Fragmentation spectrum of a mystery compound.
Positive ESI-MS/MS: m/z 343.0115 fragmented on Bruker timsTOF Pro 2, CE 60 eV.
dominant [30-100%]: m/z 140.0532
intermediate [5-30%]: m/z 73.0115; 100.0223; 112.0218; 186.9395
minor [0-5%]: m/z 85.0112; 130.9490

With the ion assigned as [M+H]+, the free molecule has mass 343.0115 - 1.0073 = 342.0042.
The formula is C13H15BrN2O2S (+1.4 ppm, RDBE 7).
Annotated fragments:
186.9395 C6H4BrO2+, loss of C7H12N2S
140.0532 C7H10NS+, loss of C6H6BrNO2
100.0223 C4H6NS+, loss of C9H10BrNO2
So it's Cc1cnc(C(C)(C)NC(=O)c2oc(Br)cc2C)s1, which fits C13H15BrN2O2S.
